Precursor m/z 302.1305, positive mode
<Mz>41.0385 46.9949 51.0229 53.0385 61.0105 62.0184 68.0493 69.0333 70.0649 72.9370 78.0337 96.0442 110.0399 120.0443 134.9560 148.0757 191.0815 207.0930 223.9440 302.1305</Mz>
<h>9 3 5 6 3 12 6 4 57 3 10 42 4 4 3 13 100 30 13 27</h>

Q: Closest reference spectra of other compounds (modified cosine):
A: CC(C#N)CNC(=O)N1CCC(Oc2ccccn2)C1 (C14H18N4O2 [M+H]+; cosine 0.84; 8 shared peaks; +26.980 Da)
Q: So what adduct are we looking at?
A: [M+H]+
Q: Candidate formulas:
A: C8H18ClF2N7O (+0.9 ppm), C10H22Cl2FN5 (-1.3 ppm), C10H24ClN3O3S (+1.8 ppm), C16H16FN3O2 (+1.9 ppm), C15H21ClFNO2 (-4.2 ppm); 17 CHNOPSFCl formulas within 5 ppm
Q: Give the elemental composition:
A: C16H16FN3O2
Q: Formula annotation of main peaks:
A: 207.0930 C11H12FN2O+, 191.0815 C10H11N2O2+, 148.0757 C9H10NO+, 96.0442 C5H6NO+, 78.0337 C5H4N+, 70.0649 C4H8N+, 53.0385 C4H5+, 41.0385 C3H5+
Q: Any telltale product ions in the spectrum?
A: 70.0649 = pyrrolinium (proline/pyrrolidine immonium)
Q: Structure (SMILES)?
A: O=C(Nc1ccc(F)cc1)N1CCC(Oc2ccccn2)C1
Q: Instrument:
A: Orbitrap ID-X, MSn scans merged into one pseudo-MS2
Q: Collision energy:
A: stepped or merged NCE 15/20/40/60
